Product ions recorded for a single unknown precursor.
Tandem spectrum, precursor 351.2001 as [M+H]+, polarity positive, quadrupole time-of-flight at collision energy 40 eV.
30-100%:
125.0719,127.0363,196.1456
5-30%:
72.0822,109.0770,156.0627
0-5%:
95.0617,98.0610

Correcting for [M+H]+, the parent compound comes out at 351.2001 - 1.0073 = 350.1928 Da.
Formula: C18H24F2N4O, +2.9 ppm, RDBE 8 (one of 34 candidates at 10 ppm).
Can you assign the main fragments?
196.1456 C10H18N3O+, loss of C8H7F2N
156.0627 C8H8F2N+, loss of C10H17N3O
127.0363 C7H5F2+, loss of C11H20N4O
125.0719 C6H9N2O+, loss of C12H16F2N2
72.0822 C4H10N+, loss of C14H15F2N3O
All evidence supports C18H24F2N4O with the connectivity CCN1CCOC(CNCc2ccc(F)c(F)c2)C1c1cnn(C)c1.
